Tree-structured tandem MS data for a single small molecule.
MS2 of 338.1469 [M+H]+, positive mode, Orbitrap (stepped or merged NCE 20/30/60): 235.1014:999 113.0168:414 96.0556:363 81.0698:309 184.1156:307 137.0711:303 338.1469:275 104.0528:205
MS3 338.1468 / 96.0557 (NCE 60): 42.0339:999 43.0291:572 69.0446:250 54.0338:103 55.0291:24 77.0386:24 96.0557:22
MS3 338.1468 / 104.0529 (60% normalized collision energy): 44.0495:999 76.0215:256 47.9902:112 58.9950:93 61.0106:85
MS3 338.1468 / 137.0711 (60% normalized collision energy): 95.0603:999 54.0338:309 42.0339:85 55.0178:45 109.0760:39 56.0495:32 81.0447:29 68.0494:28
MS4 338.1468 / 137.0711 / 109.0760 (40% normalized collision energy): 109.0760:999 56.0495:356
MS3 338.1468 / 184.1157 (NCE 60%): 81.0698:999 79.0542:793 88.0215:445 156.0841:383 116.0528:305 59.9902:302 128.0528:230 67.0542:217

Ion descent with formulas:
C15H24N5S2+, minus C11H14N4S gives C4H10NS+
C15H24N5S2+, minus C5H6N4S gives C10H18NS+
1. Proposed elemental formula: C15H23N5S2
2. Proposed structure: C1CCC(CNc2nn3cc(C)nc3s2)(N2CCSCC2)C1
